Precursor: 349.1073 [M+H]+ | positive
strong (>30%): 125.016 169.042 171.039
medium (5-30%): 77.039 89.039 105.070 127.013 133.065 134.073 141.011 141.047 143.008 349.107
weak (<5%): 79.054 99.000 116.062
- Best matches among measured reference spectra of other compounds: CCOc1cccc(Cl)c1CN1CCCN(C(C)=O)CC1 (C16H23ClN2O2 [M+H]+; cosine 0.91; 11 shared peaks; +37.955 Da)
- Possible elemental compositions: C12H10F2N10O (-2.0 ppm), C16H17ClN4O3 (+3.2 ppm), C11H18Cl2N8O (+5.6 ppm); 110 CHNOPSFCl formulas within 10 ppm
- What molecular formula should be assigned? C16H17ClN4O3
- Parent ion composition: C16H18ClN4O3+
- Peak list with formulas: 169.042 C9H10ClO+, 141.011 C7H6ClO+, 125.016 C7H6Cl+
- Which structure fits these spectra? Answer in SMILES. CCOc1cccc(Cl)c1Cn1cnc2c1c(=O)n(C)c(=O)n2C
- Which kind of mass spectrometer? Bruker timsTOF Pro 2
- Which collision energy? 20/40/60 eV combined
- Collision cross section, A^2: 178.0
